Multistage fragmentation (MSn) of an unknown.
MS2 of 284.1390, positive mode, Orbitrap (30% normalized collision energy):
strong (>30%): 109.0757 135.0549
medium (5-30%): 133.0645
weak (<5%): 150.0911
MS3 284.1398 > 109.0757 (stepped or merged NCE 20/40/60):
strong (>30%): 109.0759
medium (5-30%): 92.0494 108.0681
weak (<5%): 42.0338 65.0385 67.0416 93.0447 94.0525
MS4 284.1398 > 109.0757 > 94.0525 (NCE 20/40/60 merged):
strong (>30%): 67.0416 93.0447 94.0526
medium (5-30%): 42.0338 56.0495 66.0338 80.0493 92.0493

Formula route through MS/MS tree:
C16H18N3O2+ -(C10H9NO2)-> C6H9N2+ -(CH3)-> C5H6N2+
adduct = [M+H]+
formula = C16H17N3O2
smiles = Cc1cnccc1NC(=O)NC1c2ccccc2CC1O
